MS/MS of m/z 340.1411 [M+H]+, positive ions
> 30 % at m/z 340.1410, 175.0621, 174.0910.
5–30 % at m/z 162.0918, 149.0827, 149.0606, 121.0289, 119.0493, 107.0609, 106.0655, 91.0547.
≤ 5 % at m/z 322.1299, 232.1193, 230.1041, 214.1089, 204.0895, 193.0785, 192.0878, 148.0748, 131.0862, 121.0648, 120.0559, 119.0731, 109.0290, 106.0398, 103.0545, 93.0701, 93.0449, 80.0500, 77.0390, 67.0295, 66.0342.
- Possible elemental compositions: C11H22ClF4N3O2 (+0.5 ppm), C17H17N5O3 (+2.0 ppm), C11H18N9O2P (+5.1 ppm), C12H23F2N5S2 (-7.3 ppm), C7H18ClF4N9 (+8.4 ppm); 49 CHNOPSFCl formulas within 10 ppm
- Anyone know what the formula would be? C17H17N5O3
- Functional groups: amide; benzene ring; pyrimidine
- Structure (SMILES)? Cc1cc(C)n2nc(C(=O)NCC3COc4ccccc4O3)nc2n1
- Instrument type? Bruker timsTOF Pro 2
- Collision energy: 20/40/60 eV combined
- CCS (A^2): 172.9
